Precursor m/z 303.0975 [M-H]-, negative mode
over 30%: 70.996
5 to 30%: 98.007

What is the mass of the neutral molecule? 304.1046. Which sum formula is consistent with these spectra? C16H17FN2OS. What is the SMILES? Cc1ncsc1CNC(=O)C1CC(c2ccc(F)cc2)C1. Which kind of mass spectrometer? Bruker timsTOF Pro 2. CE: 60 eV. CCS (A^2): 177.3.
